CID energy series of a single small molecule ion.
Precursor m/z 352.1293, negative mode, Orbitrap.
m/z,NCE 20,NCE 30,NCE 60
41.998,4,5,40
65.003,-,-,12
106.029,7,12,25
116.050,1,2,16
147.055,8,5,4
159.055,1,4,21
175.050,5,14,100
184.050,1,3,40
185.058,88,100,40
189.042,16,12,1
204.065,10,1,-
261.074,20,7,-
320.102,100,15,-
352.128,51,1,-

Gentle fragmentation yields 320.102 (C18H14N3O3-) as the main ion, while stronger fragmentation makes 175.050 (C9H7N2O2-) the main ion.
adduct	[M-H]-
fragments	320.102 C18H14N3O3-, 261.074 C12H11N3O4-, 189.042 C10H7NO3-, 184.050 C10H6N3O-, 175.050 C9H7N2O2-, 159.055 C9H7N2O-, 116.050 C8H6N-, 65.003 C4HO-
formula	C19H19N3O4
smiles	COC(=O)C(Cc1ccccc1)NC(=O)c1cc(C)nc2onc(C)c12
